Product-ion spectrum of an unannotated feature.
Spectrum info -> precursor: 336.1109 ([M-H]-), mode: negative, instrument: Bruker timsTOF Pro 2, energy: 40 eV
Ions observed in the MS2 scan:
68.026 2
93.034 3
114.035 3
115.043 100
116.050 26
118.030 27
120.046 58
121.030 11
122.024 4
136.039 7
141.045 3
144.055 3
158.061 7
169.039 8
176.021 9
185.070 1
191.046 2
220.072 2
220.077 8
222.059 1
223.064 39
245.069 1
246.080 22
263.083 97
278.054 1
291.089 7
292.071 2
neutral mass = 337.1175
precursor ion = C17H14N5O3-
fragments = 121.030 C7H5O2-; 120.046 C7H6NO-; 118.030 C7H4NO-; 116.050 C8H6N-; 115.043 C8H5N-
formula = C17H15N5O3
rdbe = 13
groups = amide, nitro, benzene ring
smiles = CN(Cc1ccc([N+](=O)[O-])cc1)C(=O)c1cccc(-n2ccnn2)c1
